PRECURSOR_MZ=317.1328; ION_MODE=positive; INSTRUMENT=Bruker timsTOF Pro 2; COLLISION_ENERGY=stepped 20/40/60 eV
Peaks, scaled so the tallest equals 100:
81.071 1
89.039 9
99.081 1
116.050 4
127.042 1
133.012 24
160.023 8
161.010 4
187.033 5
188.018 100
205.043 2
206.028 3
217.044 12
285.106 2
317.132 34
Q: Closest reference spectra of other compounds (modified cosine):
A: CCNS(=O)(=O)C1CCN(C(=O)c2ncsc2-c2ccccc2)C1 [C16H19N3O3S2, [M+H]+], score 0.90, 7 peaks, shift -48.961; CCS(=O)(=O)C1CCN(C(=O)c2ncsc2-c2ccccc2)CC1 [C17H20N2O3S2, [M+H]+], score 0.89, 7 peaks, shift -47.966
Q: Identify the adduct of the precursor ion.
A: [M+H]+
Q: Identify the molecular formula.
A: C17H20N2O2S
Q: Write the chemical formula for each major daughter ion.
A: 217.044 C11H9N2OS+; 206.028 C10H8NO2S+; 188.018 C10H6NOS+; 187.033 C10H7N2S+; 160.023 C9H6NS+
Q: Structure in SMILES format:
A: COCCC1(C)CN(C(=O)c2ncsc2-c2ccccc2)C1
